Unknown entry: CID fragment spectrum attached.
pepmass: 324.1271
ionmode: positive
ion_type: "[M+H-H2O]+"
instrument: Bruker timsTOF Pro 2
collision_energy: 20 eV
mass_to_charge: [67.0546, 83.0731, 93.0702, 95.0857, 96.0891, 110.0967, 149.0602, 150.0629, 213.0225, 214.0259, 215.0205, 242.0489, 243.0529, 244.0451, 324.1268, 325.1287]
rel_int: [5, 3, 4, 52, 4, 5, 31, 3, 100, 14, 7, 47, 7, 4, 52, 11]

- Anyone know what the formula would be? C16H23NO5S
- What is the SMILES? N(CCCC1(O)CCC1)S(=O)(=O)c1ccc(C)c(C(=O)O)c1C
